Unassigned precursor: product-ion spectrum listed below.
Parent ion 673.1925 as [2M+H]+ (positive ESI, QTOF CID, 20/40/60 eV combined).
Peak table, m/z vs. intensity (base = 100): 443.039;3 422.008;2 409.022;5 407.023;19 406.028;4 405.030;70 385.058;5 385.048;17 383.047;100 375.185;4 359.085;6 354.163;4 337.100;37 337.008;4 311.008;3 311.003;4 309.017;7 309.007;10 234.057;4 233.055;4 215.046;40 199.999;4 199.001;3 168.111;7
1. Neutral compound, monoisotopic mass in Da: 336.0922
2. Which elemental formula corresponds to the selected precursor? C32H29F4N4O8+
3. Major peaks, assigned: 215.046 C11H7N2O3+
4. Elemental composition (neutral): C16H14F2N2O4
5. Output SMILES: O=C(OCC1CC(F)(F)C1)c1cc(-c2ccc3c(c2)OCO3)n[nH]1
6. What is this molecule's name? (3,3-difluorocyclobutyl)methyl 3-(1,3-dioxaindan-5-yl)-1H-pyrazole-5-carboxylate
